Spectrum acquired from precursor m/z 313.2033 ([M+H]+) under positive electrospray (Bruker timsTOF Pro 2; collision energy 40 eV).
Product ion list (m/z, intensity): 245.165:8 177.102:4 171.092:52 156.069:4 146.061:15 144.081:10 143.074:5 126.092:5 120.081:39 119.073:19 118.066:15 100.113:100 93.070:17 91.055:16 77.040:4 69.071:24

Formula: C18H24N4O
Smiles: CN(CC1CCC1)C(=O)NCc1ccc(Cn2cccn2)cc1
